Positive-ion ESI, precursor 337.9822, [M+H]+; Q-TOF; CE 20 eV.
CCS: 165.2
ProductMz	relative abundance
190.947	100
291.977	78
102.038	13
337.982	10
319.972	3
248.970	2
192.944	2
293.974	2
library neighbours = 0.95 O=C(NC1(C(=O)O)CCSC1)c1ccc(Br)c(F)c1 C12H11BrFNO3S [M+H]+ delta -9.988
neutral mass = 336.9742
candidate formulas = C12H10Cl2FNO3S (+2.0 ppm), C8H8ClF4N3OS2 (+4.7 ppm), C8H14ClFNO4PS2 (-7.5 ppm), C12H5FN3O4PS (+8.0 ppm), C9H6Cl2FN5O4 (-9.4 ppm); 87 CHNOPSFCl formulas within 10 ppm
formula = C12H10Cl2FNO3S
fragments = 291.977 C11H9Cl2FNOS+; 190.947 C7H2Cl2FO+; 102.038 C4H8NS+
rdbe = 7
smiles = C1CSCC1(NC(=O)c1cc(F)c(Cl)cc1Cl)C(=O)O
